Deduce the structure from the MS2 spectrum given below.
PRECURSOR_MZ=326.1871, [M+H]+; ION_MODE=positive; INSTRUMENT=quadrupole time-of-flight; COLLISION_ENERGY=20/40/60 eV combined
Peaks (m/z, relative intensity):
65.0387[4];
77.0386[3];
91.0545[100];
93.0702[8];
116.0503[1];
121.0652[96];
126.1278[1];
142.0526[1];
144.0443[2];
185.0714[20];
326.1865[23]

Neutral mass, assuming [M+H]+: 326.1871 - 1.0073 = 325.1798 Da.
formula_candidates=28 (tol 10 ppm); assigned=C19H23N3O2; error=+2.4 ppm; rdbe=10
Fragments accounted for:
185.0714 C11H9N2O+, loss of C8H15NO
121.0652 C8H9O+, loss of C11H15N3O
93.0702 C7H9+, loss of C12H15N3O2
91.0545 C7H7+, loss of C12H17N3O2; benzyl/tropylium
65.0387 C5H5+, loss of C14H19N3O2
Substructures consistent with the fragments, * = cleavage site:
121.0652 *Cc1ccccc1OC
93.0702 *Cc1ccccc1*
91.0545 *Cc1ccccc1*
The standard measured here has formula C19H23N3O2 and structure c1ccc(CN(C(=O)c2cc(N(C)C)ccn2)C2CC2)c(OC)c1.
